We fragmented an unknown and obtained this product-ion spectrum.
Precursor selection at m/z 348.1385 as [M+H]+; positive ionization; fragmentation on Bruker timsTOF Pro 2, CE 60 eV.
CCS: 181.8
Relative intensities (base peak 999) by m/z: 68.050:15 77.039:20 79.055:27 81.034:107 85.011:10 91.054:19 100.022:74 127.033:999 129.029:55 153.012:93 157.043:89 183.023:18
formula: C17H21N3O3S
smiles: O=C(Nc1nc2c(s1)COCC2)N1CCCCCC1c1ccco1
name: 2-(furan-2-yl)-N-{4H,6H,7H-pyrano[4,3-d][1,3]thiazol-2-yl}azepane-1-carboxamide
